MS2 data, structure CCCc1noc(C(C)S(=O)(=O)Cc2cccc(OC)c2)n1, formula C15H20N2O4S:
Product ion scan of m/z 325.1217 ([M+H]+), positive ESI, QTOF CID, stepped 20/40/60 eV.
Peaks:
121.0653 / 100 C8H9O+, 91.0544 / 23 C7H7+, 77.0385 / 7 C6H5+, 78.0460 / 5 C6H6+, 192.1027 / 4,
106.0417 / 3 C7H6O+, 149.0968 / 2
